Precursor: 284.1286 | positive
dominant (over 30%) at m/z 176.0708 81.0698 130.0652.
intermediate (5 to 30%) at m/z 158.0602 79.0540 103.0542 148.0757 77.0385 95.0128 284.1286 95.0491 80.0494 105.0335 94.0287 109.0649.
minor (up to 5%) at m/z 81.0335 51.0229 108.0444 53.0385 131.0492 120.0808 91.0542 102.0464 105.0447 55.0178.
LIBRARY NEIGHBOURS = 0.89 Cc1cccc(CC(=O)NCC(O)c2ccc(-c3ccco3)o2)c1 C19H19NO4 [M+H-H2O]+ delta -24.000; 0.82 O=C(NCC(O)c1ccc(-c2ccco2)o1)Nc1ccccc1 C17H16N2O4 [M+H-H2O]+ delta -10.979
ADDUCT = [M+H-H2O]+
NEUTRAL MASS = 301.1314
FORMULA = C17H19NO4
FRAGMENTS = 176.0708 C10H10NO2+, 158.0602 C10H8NO+, 148.0757 C9H10NO+, 130.0652 C9H8N+, 103.0542 C8H7+, 81.0698 C6H9+, 79.0540 C6H7+, 77.0385 C6H5+
SMILES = O=C(NCC(O)c1ccc(-c2ccco2)o1)C1CC=CCC1
INSTRUMENT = Orbitrap ID-X, MSn scans merged into one pseudo-MS2
COLLISION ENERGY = NCE 20/30/40/60 merged
